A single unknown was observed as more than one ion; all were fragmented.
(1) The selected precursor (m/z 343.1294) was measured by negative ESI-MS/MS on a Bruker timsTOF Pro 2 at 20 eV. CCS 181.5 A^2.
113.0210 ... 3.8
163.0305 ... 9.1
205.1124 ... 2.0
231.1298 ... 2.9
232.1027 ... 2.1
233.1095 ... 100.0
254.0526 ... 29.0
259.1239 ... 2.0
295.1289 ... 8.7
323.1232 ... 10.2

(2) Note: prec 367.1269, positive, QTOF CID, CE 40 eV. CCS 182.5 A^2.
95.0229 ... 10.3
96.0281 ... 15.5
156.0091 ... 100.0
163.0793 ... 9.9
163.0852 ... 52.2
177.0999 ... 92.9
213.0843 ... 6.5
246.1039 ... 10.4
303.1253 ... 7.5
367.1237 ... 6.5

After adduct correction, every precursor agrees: 344.1367 from 343.1294 as [M-H]-, 344.1377 from 367.1269 as [M+Na]+.
Empirical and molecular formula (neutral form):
C16H22F2N2O2S
Which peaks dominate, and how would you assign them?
from the [M+Na]+ precursor, 303.1253 C15H18F2N2NaO+, 177.0999 C8H14N2NaO+, 156.0091 C4H7NNaO2S+
Molecular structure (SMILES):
CS(=O)CCNC(=O)N(Cc1cc(F)ccc1F)C1CCCC1
